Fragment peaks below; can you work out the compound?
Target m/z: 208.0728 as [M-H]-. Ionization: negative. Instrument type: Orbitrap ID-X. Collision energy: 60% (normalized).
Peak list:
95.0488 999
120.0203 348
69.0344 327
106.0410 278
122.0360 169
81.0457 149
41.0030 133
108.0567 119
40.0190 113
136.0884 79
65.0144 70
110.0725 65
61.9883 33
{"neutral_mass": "209.0800", "precursor_ion": "C9H10N3O3-", "fragments": "122.0360 C5H4N3O-, 120.0203 C5H2N3O-, 106.0410 C5H4N3-, 95.0488 C4H5N3-, 69.0344 C4H5O-", "formula": "C9H11N3O3", "rdbe": "6", "groups": "carboxylic acid; lactam; pyrazole", "smiles": "Cc1cc2n(n1)CCC(=O)N2CC(=O)O", "name": "2-{2-methyl-5-oxo-4H,5H,6H,7H-pyrazolo[1,5-a]pyrimidin-4-yl}acetic acid"}
